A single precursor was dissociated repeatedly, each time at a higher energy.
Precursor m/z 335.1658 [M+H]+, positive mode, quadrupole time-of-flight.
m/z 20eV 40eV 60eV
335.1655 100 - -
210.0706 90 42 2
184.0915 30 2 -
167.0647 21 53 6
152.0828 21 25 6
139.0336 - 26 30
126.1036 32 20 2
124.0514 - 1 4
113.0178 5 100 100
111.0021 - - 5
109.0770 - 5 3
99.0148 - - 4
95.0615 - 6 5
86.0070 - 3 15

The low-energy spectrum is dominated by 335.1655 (C15H23N6OS+), the high-energy spectrum by 113.0178 (C4H5N2S+).
{"fragments": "210.0706 C9H12N3OS+, 184.0915 C8H14N3S+, 167.0647 C8H11N2S+, 152.0828 C7H10N3O+, 139.0336 C6H7N2S+, 126.1036 C6H12N3+, 113.0178 C4H5N2S+, 86.0070 C3H4NS+", "formula": "C15H22N6OS", "smiles": "C(=O)(Nc1cn(C)nc1CC)NC1CCN(c2nccs2)CC1"}
